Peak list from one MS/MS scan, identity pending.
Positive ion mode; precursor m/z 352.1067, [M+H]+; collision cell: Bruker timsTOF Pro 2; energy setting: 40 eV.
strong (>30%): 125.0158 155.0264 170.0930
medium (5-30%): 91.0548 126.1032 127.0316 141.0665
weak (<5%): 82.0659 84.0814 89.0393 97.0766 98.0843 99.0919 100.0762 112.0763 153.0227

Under [M+H]+, neutral M equals 352.1067 - 1.0073 = 351.0994 Da.
97 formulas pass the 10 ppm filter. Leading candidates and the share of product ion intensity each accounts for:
C11H15F2N5O6 +1.1 ppm, 100%
C17H14ClN7 -1.4 ppm, 100%
C14H17N5O4S -2.0 ppm, 100%
C16H18ClN3O4 +2.4 ppm, 100%
C22H13N3O2 -3.9 ppm, 100%
Fragment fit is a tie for C16H18ClN3O4 and C17H14ClN7. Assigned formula C16H18ClN3O4 (+2.4 ppm, RDBE 9).
Subformula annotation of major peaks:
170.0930 C7H12N3O2+, loss of C9H7ClO2
155.0264 C8H8ClO+, loss of C8H11N3O3
141.0665 C6H9N2O2+, loss of C10H10ClNO2
127.0316 C7H8Cl+, loss of C9H11N3O4
126.1032 C6H12N3+, loss of C10H7ClO4
125.0158 C7H6Cl+, loss of C9H13N3O4; chlorobenzyl
91.0548 C7H7+, loss of C9H12ClN3O4; benzyl/tropylium
The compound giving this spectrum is 5-{1-[2-(5-chloro-2-methoxyphenyl)acetyl]piperidin-3-yl}-2,3-dihydro-1,3,4-oxadiazol-2-one, C16H18ClN3O4, SMILES COc1ccc(Cl)cc1CC(=O)N1CCCC(c2n[nH]c(=O)o2)C1.
